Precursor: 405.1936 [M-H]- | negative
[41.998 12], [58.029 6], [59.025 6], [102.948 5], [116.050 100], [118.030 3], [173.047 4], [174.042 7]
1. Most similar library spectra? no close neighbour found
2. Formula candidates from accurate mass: C23H26N4O3 (+0.9 ppm), C19H35Cl2F3O (-2.0 ppm), C15H30N6O5S (+2.6 ppm), C21H31N2O4P (-3.1 ppm), C22H30O7 (+4.2 ppm); 51 CHNOPSFCl formulas within 5 ppm
3. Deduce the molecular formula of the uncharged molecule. C23H26N4O3
4. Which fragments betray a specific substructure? 41.998 = cyanate
5. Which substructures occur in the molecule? lactam, urea, benzene ring, indole
6. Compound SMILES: CCOc1ccc(N2CC(NC(=O)NCCn3ccc4ccccc43)CC2=O)cc1
7. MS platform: Orbitrap ID-X
8. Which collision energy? NCE 60
